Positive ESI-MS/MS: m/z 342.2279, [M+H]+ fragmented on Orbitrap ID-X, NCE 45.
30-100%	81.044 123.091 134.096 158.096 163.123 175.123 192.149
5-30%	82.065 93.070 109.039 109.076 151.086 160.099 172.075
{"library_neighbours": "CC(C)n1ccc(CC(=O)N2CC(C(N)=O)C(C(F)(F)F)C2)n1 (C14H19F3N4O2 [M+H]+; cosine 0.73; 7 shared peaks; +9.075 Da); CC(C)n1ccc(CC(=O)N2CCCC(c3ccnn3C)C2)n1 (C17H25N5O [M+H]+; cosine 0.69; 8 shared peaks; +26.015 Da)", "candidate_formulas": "C11H31N7O3S (-0.8 ppm), C14H27F4N5 (+1.1 ppm), C19H27N5O (-2.7 ppm), C11H29ClFN9 (-3.6 ppm), C12H32N5O4P (+4.2 ppm); 10 CHNOPSFCl formulas within 5 ppm", "formula": "C19H27N5O", "rdbe": "9", "groups": "amide, pyrazole, pyrimidine", "smiles": "C(C(=O)N1CCc2nc(C(C)(C)C)ncc2C1)c1ccn(C(C)C)n1"}
